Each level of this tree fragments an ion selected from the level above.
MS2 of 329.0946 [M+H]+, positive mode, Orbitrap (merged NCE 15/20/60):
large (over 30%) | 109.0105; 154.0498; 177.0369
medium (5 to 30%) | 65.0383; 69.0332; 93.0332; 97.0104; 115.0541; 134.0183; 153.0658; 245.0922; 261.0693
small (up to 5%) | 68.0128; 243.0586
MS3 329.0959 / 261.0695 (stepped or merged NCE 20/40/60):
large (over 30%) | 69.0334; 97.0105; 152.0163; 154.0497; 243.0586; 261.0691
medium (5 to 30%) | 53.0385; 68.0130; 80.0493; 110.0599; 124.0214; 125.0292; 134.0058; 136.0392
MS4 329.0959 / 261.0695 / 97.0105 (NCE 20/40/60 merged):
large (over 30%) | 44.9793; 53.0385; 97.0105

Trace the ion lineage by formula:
C17H17N2O3S+, minus C4H4O gives C13H13N2O2S+, minus C8H8N2O2 gives C5H5S+
{"formula": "C17H16N2O3S", "smiles": "O=C(NCC(c1ccco1)c1cccs1)c1cc(C2CC2)on1"}
